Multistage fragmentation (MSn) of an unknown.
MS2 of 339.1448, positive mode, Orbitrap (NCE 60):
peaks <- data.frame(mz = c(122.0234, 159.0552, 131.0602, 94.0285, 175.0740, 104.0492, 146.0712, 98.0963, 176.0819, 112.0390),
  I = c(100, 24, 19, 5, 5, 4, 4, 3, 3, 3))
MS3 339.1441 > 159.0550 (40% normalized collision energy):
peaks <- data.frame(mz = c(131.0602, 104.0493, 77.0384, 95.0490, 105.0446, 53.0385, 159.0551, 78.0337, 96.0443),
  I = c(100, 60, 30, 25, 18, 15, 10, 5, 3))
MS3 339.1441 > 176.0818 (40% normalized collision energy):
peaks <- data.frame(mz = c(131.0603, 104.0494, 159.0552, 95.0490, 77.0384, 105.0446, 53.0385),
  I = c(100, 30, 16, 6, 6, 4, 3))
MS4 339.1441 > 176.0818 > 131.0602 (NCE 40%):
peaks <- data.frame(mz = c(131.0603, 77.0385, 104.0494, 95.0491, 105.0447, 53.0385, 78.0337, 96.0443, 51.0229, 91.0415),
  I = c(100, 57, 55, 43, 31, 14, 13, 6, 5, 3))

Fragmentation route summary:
C18H19N4O3+ -(C9H12N2O2)-> C9H7N2O+
C18H19N4O3+ -(C9H9NO2)-> C9H10N3O+ -(CH3NO)-> C8H7N2+
Which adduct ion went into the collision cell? [M+H]+
Identify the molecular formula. C18H18N4O3
SMILES: CC(C)Oc1ccc(C(=O)NCc2nccnc2-c2ccco2)cn1
